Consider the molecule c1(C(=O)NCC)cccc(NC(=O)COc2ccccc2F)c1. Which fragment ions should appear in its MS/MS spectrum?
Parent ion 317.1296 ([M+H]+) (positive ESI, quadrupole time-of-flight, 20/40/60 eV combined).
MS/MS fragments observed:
m/z:
77.0389 93.0579 95.0295 97.0454 104.0502 105.0576 106.0658 125.0405 132.0451 133.0525 134.0608 160.0402 164.0952 177.1030 205.0977 272.0723 317.1302
Intensity:
95 81 83 94 209 159 217 154 146 128 293 262 130 132 479 898 1000
annotation:
[C6H5+] - [C6H4F+] [C6H6F+] - [C7H7N+] - [C7H6FO+] - [C8H7NO+] - - - - [C11H13N2O2+] [C15H11FNO3+] [C17H18FN2O3+]
CCS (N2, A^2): 179.9
